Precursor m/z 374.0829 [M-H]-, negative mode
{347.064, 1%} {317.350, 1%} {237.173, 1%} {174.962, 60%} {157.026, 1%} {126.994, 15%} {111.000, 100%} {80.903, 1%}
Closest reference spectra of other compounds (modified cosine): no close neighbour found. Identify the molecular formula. C16H22ClNO5S. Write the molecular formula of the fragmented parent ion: C16H21ClNO5S-. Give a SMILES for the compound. O=C(CCS(=O)(=O)c1cccc(Cl)c1)NCC1(CO)CCOCC1. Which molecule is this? 3-(3-chlorobenzenesulfonyl)-N-{[4-(hydroxymethyl)oxan-4-yl]methyl}propanamide. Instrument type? Bruker timsTOF Pro 2. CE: 60 eV. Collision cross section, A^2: 182.8.
